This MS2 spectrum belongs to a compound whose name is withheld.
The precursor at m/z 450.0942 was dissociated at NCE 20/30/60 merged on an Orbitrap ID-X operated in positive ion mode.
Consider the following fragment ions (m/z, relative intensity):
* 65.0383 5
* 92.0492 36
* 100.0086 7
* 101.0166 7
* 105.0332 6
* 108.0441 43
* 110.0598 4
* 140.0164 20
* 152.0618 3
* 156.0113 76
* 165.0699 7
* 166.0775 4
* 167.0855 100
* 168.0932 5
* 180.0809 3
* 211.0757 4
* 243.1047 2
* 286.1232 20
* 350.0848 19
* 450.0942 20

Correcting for [M+H]+, the parent compound comes out at 450.0942 - 1.0073 = 449.0869 Da.
151 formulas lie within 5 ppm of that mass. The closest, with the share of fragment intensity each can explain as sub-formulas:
C12H24N3O11PS 0.0 ppm, 100%
C17H18F3N3O6S +0.2 ppm, 100%
C23H19N3O3S2 +0.3 ppm, 100%
Tie-break: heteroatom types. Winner C23H19N3O3S2 (+0.3 ppm, RDBE 16); runner-up C12H24N3O11PS needs more element kinds.
Candidate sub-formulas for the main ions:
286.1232 C20H16NO+, loss of C3H4N2O2S2
167.0855 C13H11+, loss of C10H9N3O3S2
156.0113 C6H6NO2S+, loss of C17H14N2OS
140.0164 C6H6NOS+, loss of C17H14N2O2S
92.0492 C6H6N+, loss of C17H14N2O3S2
Fragment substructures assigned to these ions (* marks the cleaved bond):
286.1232 *c1ccc(NC(=O)C(c2ccccc2)c2ccccc2)cc1
167.0855 *C(c1ccccc1)c1ccccc1
92.0492 *Nc1ccc(*)cc1
Output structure O=C(Nc1ccc(S(=O)(=O)Nc2nccs2)cc1)C(c1ccccc1)c1ccccc1, formula C23H19N3O3S2.
